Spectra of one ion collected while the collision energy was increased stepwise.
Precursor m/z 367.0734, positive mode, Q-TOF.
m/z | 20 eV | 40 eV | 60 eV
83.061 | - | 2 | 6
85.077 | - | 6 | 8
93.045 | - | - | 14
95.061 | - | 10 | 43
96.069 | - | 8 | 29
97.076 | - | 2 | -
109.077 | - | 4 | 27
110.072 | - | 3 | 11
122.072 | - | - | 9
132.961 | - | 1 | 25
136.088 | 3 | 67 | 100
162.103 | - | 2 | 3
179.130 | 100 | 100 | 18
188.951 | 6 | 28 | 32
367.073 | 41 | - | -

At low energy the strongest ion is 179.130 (C9H15N4+), but at high energy 136.088 (C7H10N3+) outgrows it.
{"adduct": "[M+H]+", "fragments": "188.951 C7H3Cl2O2+, 179.130 C9H15N4+, 136.088 C7H10N3+, 132.961 C5H3Cl2+, 110.072 C5H8N3+, 96.069 C5H8N2+, 95.061 C5H7N2+, 93.045 C5H5N2+", "formula": "C16H16Cl2N4O2", "smiles": "Oc1cc(Cl)cc(Cl)c1C(=O)N1CCN(c2nccnc2C)CC1"}
